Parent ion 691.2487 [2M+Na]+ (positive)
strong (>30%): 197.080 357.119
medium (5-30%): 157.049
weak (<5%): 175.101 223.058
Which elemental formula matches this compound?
C16H14N8O
Major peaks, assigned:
357.119 C16H14N8NaO+, 197.080 C9H10N4Na+, 157.049 C6H6N4Na+
Please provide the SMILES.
O=C(NCc1nncn1-c1ccccc1)Nc1nc2ccccn2n1
Which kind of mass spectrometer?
Bruker timsTOF Pro 2
Which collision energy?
20/40/60 eV combined
CCS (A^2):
269.0
